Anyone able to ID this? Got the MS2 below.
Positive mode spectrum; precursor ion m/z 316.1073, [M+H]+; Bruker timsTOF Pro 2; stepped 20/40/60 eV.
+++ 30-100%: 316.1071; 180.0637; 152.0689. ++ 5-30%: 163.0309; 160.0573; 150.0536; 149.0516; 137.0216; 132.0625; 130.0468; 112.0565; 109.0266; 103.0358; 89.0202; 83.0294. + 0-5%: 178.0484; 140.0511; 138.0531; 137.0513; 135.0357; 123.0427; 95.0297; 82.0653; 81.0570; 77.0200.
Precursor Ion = C14H14F4N3O+
Formula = C14H13F4N3O
Rdbe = 8
Groups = tertiary amine; benzene ring; pyrrolidine; trifluoromethyl; aryl fluoride
Smiles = c1ccc(F)c(-c2noc(C3CN(C)CC3C(F)(F)F)n2)c1
